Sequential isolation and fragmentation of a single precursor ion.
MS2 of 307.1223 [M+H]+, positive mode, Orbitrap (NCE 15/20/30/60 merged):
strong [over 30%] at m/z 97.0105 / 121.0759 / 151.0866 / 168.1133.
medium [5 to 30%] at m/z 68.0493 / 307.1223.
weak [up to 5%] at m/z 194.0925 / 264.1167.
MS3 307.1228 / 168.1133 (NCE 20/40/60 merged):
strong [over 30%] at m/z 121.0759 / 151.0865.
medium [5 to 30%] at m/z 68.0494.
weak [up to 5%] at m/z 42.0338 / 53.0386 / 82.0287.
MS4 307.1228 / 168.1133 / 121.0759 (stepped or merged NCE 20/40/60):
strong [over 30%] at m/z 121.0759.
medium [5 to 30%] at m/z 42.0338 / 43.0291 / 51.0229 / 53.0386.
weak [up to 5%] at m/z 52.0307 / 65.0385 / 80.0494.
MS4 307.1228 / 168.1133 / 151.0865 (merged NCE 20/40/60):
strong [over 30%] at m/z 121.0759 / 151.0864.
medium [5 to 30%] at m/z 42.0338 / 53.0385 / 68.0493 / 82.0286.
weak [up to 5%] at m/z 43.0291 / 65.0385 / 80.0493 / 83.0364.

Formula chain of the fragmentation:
C14H19N4O2S+, minus C6H5NOS gives C8H14N3O+, minus CH5NO gives C7H9N2+
C14H19N4O2S+, minus C6H5NOS gives C8H14N3O+, minus H3N gives C8H11N2O+
{"formula": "C14H18N4O2S", "smiles": "Cn1nc(CNC(=O)NCc2cccs2)c2c1CCOC2"}
